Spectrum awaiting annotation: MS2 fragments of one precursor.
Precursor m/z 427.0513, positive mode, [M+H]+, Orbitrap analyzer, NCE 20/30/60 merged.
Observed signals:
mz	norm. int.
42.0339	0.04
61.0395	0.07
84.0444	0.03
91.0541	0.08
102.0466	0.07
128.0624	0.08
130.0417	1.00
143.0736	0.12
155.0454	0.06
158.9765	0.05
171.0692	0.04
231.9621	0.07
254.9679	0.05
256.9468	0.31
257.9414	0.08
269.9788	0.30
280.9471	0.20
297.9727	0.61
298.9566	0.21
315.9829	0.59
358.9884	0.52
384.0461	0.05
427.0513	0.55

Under [M+H]+, neutral M equals 427.0513 - 1.0073 = 426.0440 Da.
The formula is C17H19IN2O3 (0.0 ppm, RDBE 9).
Top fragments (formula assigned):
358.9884 C12H12IN2O3+, loss of isoprene (C5H8)
315.9829 C11H11INO2+, loss of C6H9NO
298.9566 C11H8IO2+, loss of C6H12N2O
297.9727 C11H9INO+, loss of C6H11NO2
280.9471 C11H6IO+, loss of C6H14N2O2
269.9788 C10H9IN+, loss of C7H11NO3
257.9414 C8H5INO+, loss of C9H15NO2
231.9621 C7H7IN+, loss of C10H13NO3
91.0541 C7H7+, loss of C10H13IN2O3; benzyl/tropylium
Fragment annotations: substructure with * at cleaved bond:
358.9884 *OC(=O)C1=C(C)NC(=O)NC1c1cccc(I)c1
257.9414 *C(=O)NC(*)c1cccc(I)c1
231.9621 *NC(*)c1cccc(I)c1
Formula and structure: C17H19IN2O3; CC1=C(C(=O)OC2CCCC2)C(c2cccc(I)c2)NC(=O)N1
